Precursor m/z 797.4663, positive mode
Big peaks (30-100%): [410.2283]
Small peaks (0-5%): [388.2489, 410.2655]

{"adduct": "[2M+Na]+", "formula": "C19H29N7O2", "fragments": "410.2283 C19H29N7NaO2+", "rdbe": "9", "instrument": "Bruker timsTOF Pro 2", "collision_energy": "20 eV", "ccs": "270.4"}
